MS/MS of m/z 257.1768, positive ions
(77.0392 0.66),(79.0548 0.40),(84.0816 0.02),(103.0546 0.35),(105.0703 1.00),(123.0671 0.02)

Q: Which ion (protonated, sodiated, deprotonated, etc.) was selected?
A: [M+H]+
Q: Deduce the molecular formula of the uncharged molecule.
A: C15H20N4
Q: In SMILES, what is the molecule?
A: Cc1ccccc1CN1CCCCC1c1nc[nH]n1
Q: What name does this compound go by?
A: 1-[(2-methylphenyl)methyl]-2-(1H-1,2,4-triazol-3-yl)piperidine
Q: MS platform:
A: Bruker timsTOF Pro 2
Q: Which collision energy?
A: 60 eV
Q: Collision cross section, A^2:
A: 159.2
